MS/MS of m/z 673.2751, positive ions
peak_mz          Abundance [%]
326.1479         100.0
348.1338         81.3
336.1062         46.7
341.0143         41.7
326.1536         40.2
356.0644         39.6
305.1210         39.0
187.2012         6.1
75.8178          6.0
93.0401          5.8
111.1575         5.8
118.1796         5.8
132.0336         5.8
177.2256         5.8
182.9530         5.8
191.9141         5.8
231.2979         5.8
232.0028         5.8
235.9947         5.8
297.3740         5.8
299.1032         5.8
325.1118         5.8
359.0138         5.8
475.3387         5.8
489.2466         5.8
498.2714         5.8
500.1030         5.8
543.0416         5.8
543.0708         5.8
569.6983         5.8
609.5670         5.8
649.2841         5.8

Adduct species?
[2M+Na]+
Computed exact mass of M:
325.1426
Formula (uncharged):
C18H19N3O3
Q: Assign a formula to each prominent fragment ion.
132.0336 C7H4N2O+
Top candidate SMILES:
O=C(Cc1coc2ccccc12)N1CCCCCC1c1ncon1
Instrument:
Bruker timsTOF Pro 2
Energy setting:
20/40/60 eV combined
CCS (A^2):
231.3
